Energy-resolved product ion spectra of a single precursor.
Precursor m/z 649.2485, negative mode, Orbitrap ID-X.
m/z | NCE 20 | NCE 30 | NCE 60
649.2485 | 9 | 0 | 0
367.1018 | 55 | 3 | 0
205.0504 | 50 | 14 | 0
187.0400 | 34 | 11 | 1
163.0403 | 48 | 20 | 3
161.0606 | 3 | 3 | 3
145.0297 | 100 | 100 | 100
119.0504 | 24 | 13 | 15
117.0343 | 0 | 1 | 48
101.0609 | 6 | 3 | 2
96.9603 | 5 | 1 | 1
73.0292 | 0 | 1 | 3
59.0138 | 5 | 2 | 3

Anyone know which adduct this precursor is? [M-H]-
Fragment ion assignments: 367.1018 C17H19O9-; 205.0504 C11H9O4-; 187.0400 C11H7O3-; 163.0403 C9H7O3-; 145.0297 C9H5O2-; 119.0504 C8H7O-; 117.0343 C8H5O-
Determine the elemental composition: C32H42O14
Structural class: Terpene glycosides
Give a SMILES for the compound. CC(=O)OCC1(O)CCC2C(COC3OC(CO)C(O)C(O)C3OC(=O)C=Cc3ccc(O)cc3)=COC(OC(=O)CC(C)C)C21
